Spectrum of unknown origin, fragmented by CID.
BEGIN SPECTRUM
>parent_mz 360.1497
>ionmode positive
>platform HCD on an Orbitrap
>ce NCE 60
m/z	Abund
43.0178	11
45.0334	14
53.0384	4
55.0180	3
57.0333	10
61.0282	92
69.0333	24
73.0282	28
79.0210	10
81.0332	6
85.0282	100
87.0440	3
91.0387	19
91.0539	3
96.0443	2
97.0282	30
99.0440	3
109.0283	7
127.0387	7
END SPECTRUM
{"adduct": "[M+NH4]+", "formula": "C12H22O11", "groups": "aldehyde; alcohol; glycoside", "smiles": "O=CC(O)C(O)C(O)C(O)COC1OC(CO)C(O)C(O)C1O", "name": "Melibiose, pure"}
